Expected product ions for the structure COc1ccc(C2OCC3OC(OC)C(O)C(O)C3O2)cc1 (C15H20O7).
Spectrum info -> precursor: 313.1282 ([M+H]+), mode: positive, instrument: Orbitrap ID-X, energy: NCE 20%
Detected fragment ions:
abundant (>30%) | 85.0279 [C4H5O2+] / 127.0385 [C6H7O3+] / 137.0593 [C8H9O2+]
less abundant (5-30%) | 81.0331 [C5H5O+] / 99.0436 [C5H7O2+] / 109.0279 [C6H5O2+] / 145.0491 [C6H9O4+]
